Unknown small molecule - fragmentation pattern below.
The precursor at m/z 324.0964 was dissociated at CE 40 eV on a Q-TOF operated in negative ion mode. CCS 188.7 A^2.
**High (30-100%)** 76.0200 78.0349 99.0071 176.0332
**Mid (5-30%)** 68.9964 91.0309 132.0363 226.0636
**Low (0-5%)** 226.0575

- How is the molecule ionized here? [M-H]-
- Provide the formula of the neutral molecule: C15H14F3N3O2
- Substructure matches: amide; pyridine; trifluoromethyl
- In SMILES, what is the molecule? CC(NC(=O)c1ccc(OCC(F)(F)F)nc1)c1ccncc1
- Name: N-[1-(pyridin-4-yl)ethyl]-6-(2,2,2-trifluoroethoxy)pyridine-3-carboxamide
